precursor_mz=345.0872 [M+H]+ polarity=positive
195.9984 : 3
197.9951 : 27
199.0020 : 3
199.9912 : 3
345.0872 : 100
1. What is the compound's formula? C20H12N2O4
2. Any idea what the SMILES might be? N#Cc1c(-c2ccc3c(c2)OCO3)c2c([nH]c1=O)-c1ccccc1OC2
3. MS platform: Orbitrap ID-X
4. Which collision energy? NCE 20%
